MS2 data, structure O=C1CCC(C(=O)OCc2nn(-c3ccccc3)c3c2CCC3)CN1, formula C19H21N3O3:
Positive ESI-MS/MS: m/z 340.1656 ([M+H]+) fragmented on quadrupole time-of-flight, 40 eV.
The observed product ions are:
104.0495/0.03; 117.0574/0.03; 130.0656/0.03; 156.0809/0.10; 157.0881/0.06; 169.0776/0.02; 170.0971/0.04; 197.1078/1.00
Collision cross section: 179.5
